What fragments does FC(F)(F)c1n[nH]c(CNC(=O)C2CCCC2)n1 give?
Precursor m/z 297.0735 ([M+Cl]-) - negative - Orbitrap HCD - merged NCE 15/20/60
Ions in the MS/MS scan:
261.0969 | 100 = C10H12F3N4O-; 165.0397 | 23 = C4H4F3N4-; 136.0130 | 15 = C3HF3N3-; 112.0770 | 14 = C6H10NO-; 41.0143 | 6; 166.0238 | 5; 41.9983 | 3 = CNO-; 120.0069 | 2
